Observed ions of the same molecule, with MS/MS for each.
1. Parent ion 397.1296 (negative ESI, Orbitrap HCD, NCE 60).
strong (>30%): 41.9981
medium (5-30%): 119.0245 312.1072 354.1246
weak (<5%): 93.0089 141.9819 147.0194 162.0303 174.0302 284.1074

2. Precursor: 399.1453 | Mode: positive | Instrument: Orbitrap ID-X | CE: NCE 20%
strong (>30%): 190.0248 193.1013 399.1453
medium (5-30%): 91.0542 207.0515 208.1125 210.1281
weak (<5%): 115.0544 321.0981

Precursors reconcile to 398.1369 from 397.1296 as [M-H]-; 398.1380 from 399.1453 as [M+H]+.
Formula	C23H18N4O3
Fragments	from the [M+H]+ precursor, 210.1281 C15H16N+, 208.1125 C15H14N+, 207.0515 C8H7N4O3+, 193.1013 C15H13+, 190.0248 C8H4N3O3+
Smiles	O=C(c1cnc2[nH]c(=O)[nH]c(=O)c2c1)N1Cc2ccccc2C(c2ccccc2)C1
